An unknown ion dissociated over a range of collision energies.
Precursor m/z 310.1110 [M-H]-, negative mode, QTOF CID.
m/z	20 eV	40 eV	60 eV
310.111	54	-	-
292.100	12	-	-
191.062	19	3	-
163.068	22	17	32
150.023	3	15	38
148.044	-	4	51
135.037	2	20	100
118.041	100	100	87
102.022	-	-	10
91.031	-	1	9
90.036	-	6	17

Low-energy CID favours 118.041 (C6H4N3-), whereas high-energy CID favours 135.037 (C7H4FN2-).
Q: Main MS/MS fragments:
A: 292.100 C16H11FN5-, 191.062 C10H8FN2O-, 163.068 C9H8FN2-, 148.044 C8H5FN2-, 135.037 C7H4FN2-, 118.041 C6H4N3-
Q: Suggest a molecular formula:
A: C16H14FN5O
Q: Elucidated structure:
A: O=C(Nc1ccc(F)cc1NC1CC1)c1cnn2ncccc12
